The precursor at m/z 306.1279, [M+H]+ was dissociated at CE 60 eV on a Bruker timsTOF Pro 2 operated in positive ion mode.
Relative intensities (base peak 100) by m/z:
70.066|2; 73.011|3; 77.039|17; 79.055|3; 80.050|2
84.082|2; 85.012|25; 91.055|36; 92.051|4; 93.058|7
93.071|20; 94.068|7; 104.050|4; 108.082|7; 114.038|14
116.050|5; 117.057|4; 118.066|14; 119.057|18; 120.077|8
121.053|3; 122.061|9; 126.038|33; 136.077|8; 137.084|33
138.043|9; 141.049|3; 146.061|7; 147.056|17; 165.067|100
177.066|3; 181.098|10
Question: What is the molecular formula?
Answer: C15H19N3O2S
Question: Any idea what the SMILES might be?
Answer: C(C)(C)c1cc(C(=O)NCc2sc(C)nc2C)cc(O)n1
